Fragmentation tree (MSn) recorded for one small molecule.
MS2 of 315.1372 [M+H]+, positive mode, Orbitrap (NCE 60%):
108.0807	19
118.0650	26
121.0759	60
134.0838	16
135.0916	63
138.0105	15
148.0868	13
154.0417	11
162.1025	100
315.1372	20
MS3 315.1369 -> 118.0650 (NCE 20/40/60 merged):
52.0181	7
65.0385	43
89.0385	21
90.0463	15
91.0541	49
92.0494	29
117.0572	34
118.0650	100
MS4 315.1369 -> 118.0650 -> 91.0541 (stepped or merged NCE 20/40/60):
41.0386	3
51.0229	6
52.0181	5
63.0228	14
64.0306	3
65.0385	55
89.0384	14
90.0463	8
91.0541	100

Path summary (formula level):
C17H20ClN4+ -(C9H12ClN3)-> C8H8N+ -(CHN)-> C7H7+
formula	C17H19ClN4
smiles	Clc1ccccc1N1CCN(c2cc(C3CC3)ncn2)CC1
